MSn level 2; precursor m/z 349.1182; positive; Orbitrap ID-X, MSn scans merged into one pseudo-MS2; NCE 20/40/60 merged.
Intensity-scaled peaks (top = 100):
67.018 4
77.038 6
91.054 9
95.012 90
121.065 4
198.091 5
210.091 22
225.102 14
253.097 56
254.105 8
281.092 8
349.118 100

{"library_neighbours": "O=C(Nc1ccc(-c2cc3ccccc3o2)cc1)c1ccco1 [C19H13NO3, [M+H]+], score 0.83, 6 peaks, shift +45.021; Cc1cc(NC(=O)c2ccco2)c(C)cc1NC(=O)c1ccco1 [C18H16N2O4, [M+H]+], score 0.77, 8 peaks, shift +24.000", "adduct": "[M+H]+", "neutral_mass": "348.1110", "candidate_formulas": "C20H16N2O4 (-0.2 ppm), C13H26Cl2O6 (+0.8 ppm), C8H16F4N8OS (+1.5 ppm); 51 CHNOPSFCl formulas within 5 ppm", "formula": "C20H16N2O4", "precursor_ion": "C20H17N2O4+", "fragments": "281.092 C16H13N2O3+; 254.105 C15H14N2O2+; 253.097 C15H13N2O2+; 225.102 C14H13N2O+; 210.091 C14H12NO+; 198.091 C13H12NO+; 95.012 C5H3O2+; 77.038 C6H5+", "smiles": "Cc1cc(C)c2oc(-c3cc(NC(=O)c4ccco4)ccc3O)nc2c1"}
